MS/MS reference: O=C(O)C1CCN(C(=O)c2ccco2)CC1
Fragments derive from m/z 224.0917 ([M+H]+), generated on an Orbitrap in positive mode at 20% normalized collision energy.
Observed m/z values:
- over 30%: 95.0127 178.0863 206.0812 224.0918
- 5 to 30%: 112.0757
